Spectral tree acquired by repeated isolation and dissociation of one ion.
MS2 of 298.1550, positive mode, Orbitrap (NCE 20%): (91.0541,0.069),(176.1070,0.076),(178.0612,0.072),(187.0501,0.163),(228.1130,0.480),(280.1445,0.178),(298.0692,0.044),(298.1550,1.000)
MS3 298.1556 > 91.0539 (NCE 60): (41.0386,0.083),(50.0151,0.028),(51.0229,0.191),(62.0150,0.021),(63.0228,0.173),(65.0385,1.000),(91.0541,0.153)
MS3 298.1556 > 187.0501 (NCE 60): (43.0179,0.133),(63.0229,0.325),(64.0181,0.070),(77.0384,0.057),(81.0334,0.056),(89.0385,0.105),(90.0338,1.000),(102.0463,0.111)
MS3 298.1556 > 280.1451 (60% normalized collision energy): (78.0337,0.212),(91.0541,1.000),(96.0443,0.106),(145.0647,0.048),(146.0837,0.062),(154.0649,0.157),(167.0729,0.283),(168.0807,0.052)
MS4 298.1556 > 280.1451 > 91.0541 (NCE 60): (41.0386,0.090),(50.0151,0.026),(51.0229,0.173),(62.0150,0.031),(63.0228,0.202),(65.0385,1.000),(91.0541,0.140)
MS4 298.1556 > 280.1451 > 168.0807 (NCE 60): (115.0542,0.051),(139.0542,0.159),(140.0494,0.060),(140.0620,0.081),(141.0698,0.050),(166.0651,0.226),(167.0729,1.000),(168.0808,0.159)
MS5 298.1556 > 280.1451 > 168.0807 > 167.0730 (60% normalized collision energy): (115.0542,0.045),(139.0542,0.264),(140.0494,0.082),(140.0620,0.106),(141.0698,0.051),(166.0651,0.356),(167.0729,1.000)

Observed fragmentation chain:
C17H20N3O2+ -(C10H13N3O2)-> C7H7+
C17H20N3O2+ -(C7H13N)-> C10H7N2O2+
C17H20N3O2+ -(H2O)-> C17H18N3O+ -(C10H11N3O)-> C7H7+
adduct	[M+H]+
formula	C17H19N3O2
smiles	CC(C)C(=O)Nc1cc(C(=O)NCc2ccccc2)ccn1
